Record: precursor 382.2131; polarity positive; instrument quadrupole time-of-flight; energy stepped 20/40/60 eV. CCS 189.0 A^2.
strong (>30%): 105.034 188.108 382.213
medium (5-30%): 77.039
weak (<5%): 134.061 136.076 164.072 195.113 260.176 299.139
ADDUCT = [M+H]+
FORMULA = C22H27N3O3
FRAGMENTS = 188.108 C12H14NO+; 105.034 C7H5O+; 77.039 C6H5+
RDBE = 11
GROUPS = amide; benzene ring; pyridine; piperidine
SMILES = CC(C)c1cc(C(=O)N(C)C2CCN(C(=O)c3ccccc3)CC2)cc(O)n1
